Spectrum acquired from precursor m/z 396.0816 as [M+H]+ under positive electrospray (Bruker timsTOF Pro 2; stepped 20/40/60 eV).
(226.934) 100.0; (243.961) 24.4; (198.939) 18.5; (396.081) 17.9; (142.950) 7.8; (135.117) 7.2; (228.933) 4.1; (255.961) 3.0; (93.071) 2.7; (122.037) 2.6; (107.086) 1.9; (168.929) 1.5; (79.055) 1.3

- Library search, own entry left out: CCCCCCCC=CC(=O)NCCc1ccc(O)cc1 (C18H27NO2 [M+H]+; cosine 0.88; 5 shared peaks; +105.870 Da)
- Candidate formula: C18H22BrNO4
- Annotated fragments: 243.961 C8H7BrNO3+; 226.934 C8H4BrO3+; 198.939 C7H4BrO2+
- Top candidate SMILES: c12cc(C(=O)NCC3(C4CCCCO4)CCC3)c(Br)cc1OCO2
